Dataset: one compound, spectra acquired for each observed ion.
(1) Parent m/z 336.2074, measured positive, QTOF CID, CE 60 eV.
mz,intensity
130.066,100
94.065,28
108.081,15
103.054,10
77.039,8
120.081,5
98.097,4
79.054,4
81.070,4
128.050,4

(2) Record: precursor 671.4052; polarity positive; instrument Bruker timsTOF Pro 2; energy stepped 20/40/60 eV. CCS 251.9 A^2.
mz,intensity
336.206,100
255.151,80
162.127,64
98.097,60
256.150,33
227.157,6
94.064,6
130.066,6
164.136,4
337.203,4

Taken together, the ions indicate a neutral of 335.2001 from 336.2074 as [M+H]+; 335.1990 from 671.4052 as [2M+H]+.
Question: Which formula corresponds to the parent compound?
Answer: C21H25N3O
Question: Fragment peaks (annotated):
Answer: from the [2M+H]+ precursor, 336.206 C21H26N3O+, 255.151 C16H19N2O+, 227.157 C15H19N2+, 162.127 C11H16N+, 98.097 C6H12N+
Question: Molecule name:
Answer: 2-(1H-indol-3-yl)-1-[2-(1-methyl-1H-pyrrol-2-yl)azepan-1-yl]ethan-1-one
Question: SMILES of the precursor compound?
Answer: c1(C2CCCCCN2C(=O)Cc2c[nH]c3ccccc23)cccn1C
